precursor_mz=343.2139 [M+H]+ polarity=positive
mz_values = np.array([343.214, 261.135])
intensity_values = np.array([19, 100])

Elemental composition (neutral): C19H26N4O2. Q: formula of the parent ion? C19H27N4O2+. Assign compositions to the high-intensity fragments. 261.135 C13H17N4O2+. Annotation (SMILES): O=C(COC1CCCCC1)N1CCC(c2nnc3ccccn23)CC1. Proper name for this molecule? 2-(cyclohexyloxy)-1-(4-{[1,2,4]triazolo[4,3-a]pyridin-3-yl}piperidin-1-yl)ethan-1-one. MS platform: Bruker timsTOF Pro 2. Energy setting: 20 eV. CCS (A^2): 181.4.
